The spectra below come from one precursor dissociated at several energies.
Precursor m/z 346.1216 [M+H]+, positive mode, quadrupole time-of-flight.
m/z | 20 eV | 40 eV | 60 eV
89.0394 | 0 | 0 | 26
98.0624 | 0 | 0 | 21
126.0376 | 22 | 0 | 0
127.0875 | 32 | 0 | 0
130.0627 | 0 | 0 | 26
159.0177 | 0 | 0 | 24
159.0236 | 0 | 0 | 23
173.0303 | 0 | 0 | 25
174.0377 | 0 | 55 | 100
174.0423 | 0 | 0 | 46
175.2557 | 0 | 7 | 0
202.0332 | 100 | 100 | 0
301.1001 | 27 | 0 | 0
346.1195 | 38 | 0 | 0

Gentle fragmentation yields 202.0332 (C11H8NOS+) as the main ion, while stronger fragmentation makes 174.0377 (C10H8NS+) the main ion.
Question: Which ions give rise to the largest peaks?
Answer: 301.1001 C16H17N2O2S+, 202.0332 C11H8NOS+, 174.0423 C9H6N2O2+, 174.0377 C10H8NS+, 173.0303 C10H7NS+, 127.0875 C6H11N2O+, 89.0394 C7H5+
Question: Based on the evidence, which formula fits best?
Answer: C17H19N3O3S
Question: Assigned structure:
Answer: Cc1nc(-c2cccc(C(=O)N3CCCC(O)(C(N)=O)C3)c2)cs1
